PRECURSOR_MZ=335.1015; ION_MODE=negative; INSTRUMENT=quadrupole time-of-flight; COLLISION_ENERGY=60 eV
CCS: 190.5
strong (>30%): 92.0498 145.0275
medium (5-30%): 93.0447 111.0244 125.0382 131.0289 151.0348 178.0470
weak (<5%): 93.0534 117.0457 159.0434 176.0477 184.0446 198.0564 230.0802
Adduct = [M-H]-
Formula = C17H15F3N2O2
Smiles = O=C(O)c1cccnc1CN1CCc2ccc(C(F)(F)F)cc2C1
